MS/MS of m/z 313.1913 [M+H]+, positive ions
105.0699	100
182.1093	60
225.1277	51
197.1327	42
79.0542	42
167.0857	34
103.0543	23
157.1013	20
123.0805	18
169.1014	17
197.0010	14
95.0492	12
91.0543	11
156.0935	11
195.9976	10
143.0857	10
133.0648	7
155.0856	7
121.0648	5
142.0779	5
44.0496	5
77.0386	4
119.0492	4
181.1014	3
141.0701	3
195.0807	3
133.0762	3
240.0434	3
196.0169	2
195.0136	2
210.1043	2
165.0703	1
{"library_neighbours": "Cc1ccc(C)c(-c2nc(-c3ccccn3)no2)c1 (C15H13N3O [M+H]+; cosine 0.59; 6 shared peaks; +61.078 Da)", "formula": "C19H24N2O2", "diagnostic_ions": "91.0543 = benzyl/tropylium", "smiles": "Cc1cc(C)cc(Oc2ccc(CNC(=O)C(C)N)cc2C)c1", "instrument": "Orbitrap ID-X", "collision_energy": "60% (normalized)"}
